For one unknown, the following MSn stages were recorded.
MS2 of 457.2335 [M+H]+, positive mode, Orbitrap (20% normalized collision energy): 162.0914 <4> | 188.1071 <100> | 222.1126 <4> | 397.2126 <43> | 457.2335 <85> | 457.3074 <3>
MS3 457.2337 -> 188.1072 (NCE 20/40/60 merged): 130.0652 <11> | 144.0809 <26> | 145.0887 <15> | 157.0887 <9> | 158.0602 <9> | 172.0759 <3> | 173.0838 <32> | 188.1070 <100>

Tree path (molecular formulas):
C25H33N2O6+ -(C13H19NO5)-> C12H14NO+
{"formula": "C25H32N2O6", "name": "Vindoline", "smiles": "CCC12C=CCN3CCC4(c5ccc(OC)cc5N(C)C4C(O)(C(=O)OC)C1OC(C)=O)C32"}
